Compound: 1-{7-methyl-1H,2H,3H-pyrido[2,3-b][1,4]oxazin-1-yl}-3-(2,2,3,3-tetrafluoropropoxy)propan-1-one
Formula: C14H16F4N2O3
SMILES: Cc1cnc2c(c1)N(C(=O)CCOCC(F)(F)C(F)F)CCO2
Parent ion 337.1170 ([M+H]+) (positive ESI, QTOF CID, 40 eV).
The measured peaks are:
80.0500 : 2 <C5H6N+>, 82.0652 : 2 <C5H8N+>, 92.0499 : 3 <C6H6N+>, 106.0657 : 2, 123.0923 : 6, 133.0766 : 5 <C8H9N2+>, 145.0277 : 7 <C4H5F4O+>, 151.0872 : 100, 337.1177 : 3 <C14H17F4N2O3+>
